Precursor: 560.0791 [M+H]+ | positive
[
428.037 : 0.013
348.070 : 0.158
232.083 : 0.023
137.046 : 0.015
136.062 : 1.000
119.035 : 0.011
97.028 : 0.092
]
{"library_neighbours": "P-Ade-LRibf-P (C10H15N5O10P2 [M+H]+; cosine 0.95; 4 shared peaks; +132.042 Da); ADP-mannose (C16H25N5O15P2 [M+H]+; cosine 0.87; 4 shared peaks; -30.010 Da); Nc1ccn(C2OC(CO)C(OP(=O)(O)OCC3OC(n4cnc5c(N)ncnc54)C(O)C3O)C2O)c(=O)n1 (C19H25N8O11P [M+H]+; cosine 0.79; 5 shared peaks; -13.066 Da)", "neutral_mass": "559.0717", "formula": "C15H23N5O14P2", "class": "Purine ribonucleotides", "np_class": "Carbohydrates > Nucleosides", "smiles": "Nc1ncnc2c1ncn2C1OC(COP(=O)(O)OP(=O)(O)OCC(O)C(O)C(O)C=O)C(O)C1O", "name": "Adenosine 5'-diphosphoribose", "instrument": "Orbitrap ID-X", "collision_energy": "stepped or merged NCE 15/20/60"}
